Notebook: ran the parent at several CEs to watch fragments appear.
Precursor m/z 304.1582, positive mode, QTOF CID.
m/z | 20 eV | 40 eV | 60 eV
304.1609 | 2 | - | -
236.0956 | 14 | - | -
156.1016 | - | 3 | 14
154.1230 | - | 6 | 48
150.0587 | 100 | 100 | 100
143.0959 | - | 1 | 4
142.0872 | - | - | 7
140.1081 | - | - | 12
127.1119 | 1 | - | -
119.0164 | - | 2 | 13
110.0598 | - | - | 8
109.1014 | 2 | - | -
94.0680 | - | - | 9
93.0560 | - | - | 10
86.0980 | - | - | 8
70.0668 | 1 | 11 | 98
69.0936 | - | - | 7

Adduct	[M+H]+
Fragments	236.0956 C9H18NO4S+; 156.1016 C8H14NO2+; 154.1230 C9H16NO+; 150.0587 C5H12NO2S+; 140.1081 C8H14NO+; 119.0164 C4H7O2S+; 70.0668 C4H8N+
Formula	C14H25NO4S
Smiles	CCC(OC1CCCC1)C(=O)N(C)C1CCS(=O)(=O)C1
